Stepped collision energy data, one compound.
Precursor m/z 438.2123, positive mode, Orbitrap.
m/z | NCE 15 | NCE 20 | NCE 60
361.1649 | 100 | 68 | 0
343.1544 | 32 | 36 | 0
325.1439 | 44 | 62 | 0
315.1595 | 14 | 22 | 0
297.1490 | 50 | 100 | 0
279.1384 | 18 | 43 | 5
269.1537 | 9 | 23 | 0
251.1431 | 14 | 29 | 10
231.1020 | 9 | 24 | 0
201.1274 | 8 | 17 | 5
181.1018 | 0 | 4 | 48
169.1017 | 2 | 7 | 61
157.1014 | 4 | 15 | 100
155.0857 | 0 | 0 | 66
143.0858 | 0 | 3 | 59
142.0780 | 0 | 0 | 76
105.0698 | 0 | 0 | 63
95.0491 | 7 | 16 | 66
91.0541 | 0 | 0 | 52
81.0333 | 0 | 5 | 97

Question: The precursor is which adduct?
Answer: [M+NH4]+
Question: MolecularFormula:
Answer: C22H28O8
Question: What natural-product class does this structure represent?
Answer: Terpenoids / Diterpenoids
Question: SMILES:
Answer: CC(=O)OCC12C(O)CC(C)C3(CC(c4ccoc4)OC3=O)C1CC(O)CC21CO1
Question: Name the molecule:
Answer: Teumarin
